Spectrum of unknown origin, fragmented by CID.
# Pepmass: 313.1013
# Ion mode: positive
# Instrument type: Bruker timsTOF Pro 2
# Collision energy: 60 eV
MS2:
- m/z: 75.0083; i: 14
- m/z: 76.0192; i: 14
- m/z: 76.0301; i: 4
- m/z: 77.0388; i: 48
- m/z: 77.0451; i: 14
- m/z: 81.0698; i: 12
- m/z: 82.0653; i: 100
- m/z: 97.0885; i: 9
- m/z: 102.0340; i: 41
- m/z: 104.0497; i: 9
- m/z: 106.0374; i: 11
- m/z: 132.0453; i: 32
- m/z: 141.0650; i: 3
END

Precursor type [M+H]+; M(neutral) = 313.1013 - 1.0073 = 312.0940 Da.
Formula: C14H17FN2O3S, -1.2 ppm, RDBE 7 (one of 56 candidates at 10 ppm).
Annotated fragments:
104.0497 C7H6N+, loss of C7H12FNO3S
102.0340 C7H4N+, loss of C7H14FNO3S
97.0885 C6H11N+, loss of C8H7FNO3S
82.0653 C5H8N+, loss of C9H10FNO3S
81.0698 C6H9+, loss of C8H9FN2O3S
77.0388 C6H5+, loss of C8H13FN2O3S; phenyl
Note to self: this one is CC1(F)CCCN(S(=O)(=O)Cc2noc3ccccc23)C1, C14H17FN2O3S.
